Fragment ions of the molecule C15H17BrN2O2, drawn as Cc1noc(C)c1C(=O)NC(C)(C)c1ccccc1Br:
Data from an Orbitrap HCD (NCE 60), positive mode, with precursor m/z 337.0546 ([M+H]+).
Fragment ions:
M/Z, rel. int. (%)
43.0176, 7
54.0335, 2
82.0284, 34
90.0460, 6
117.0696, 5
118.0774, 4
124.0390, 9
141.0657, 5
168.9646, 100
